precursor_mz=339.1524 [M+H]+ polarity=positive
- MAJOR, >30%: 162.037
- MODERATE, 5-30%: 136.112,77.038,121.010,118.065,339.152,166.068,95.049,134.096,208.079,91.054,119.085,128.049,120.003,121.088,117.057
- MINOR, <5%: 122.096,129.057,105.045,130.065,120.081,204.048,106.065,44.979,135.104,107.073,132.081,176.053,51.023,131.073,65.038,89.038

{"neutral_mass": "338.1453", "candidate_formulas": "C12H18N8O4 (+0.1 ppm), C20H22N2OS (-0.5 ppm), C14H21F3N2O4 (-0.6 ppm), C17H20F2N2O3 (+2.7 ppm), C14H24ClF5O (+4.6 ppm); 25 CHNOPSFCl formulas within 5 ppm", "formula": "C20H22N2OS", "fragments": "208.079 C11H14NOS+; 166.068 C9H12NS+; 162.037 C9H8NS+; 136.112 C9H14N+; 134.096 C9H12N+; 119.085 C9H11+; 118.065 C8H8N+; 77.038 C6H5+", "diagnostic_ions": "77.038 = phenyl", "rdbe": "11", "name": "N-mesityl-2-((1-methyl-1H-indol-3-yl)thio)acetamide", "smiles": "c1ccc2c(c1)c(SCC(=O)Nc1c(C)cc(C)cc1C)cn2C", "instrument": "Orbitrap ID-X, MSn scans merged into one pseudo-MS2", "collision_energy": "merged NCE 20/30/40/60"}
